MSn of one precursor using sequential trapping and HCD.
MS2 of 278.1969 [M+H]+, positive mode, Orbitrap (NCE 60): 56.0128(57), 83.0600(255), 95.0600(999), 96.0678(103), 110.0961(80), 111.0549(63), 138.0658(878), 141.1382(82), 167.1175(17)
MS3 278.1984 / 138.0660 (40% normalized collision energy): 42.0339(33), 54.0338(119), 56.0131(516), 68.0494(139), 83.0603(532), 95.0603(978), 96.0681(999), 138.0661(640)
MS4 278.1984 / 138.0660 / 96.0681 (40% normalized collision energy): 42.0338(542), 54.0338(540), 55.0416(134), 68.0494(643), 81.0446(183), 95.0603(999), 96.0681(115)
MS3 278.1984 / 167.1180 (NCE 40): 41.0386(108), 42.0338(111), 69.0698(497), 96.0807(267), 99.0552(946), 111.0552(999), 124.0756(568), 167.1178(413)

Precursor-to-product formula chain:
C14H24N5O+, minus C8H16N2 gives C6H8N3O+, minus CNO gives C5H8N2+
C14H24N5O+, minus C5H9N3 gives C9H15N2O+
Formula: C14H23N5O
Smiles: CN1CC2CCCN(C(=O)NCc3cncn3C)C2C1
